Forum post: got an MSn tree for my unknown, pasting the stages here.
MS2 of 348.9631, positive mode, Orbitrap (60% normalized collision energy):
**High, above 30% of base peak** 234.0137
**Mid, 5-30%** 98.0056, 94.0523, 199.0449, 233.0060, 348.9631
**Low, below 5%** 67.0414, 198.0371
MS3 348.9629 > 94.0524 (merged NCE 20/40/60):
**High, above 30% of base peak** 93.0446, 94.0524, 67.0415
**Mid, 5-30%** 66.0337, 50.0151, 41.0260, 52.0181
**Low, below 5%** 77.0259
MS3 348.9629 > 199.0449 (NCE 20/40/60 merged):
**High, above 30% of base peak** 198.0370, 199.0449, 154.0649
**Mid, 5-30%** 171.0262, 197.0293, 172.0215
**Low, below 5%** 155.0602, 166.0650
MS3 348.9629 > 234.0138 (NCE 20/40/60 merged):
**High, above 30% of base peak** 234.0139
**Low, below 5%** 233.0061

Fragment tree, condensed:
C12H11Cl2N2O2S2+ -(Cl2H2NO2S)-> C12H9NS+
C12H11Cl2N2O2S2+ -(ClH2NO2S)-> C12H9ClNS+
adduct	[M+H]+
formula	C12H10Cl2N2O2S2
name	4-[(2,6-dichloro-4-methylphenyl)sulfanyl]-3-pyridinesulfonamide
smiles	Cc1cc(Cl)c(Sc2ccncc2S(N)(=O)=O)c(Cl)c1
